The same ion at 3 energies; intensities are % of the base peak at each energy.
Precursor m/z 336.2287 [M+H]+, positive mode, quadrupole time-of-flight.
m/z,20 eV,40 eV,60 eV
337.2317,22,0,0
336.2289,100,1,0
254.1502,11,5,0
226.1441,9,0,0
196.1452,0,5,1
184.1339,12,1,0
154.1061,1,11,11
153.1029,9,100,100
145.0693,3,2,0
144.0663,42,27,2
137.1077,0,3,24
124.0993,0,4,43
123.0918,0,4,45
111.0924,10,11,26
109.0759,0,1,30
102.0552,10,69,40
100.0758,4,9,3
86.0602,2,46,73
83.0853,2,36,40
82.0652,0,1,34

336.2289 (C18H30N3O3+) dominates at low energy and 153.1029 (C8H13N2O+) at high energy.
FORMULA	C18H29N3O3
SMILES	C(=O)(COC1CCCCC1)N1CCOCC1c1c(C)nn(C)c1C
NAME	2-(cyclohexyloxy)-1-[3-(1,3,5-trimethyl-1H-pyrazol-4-yl)morpholin-4-yl]ethan-1-one
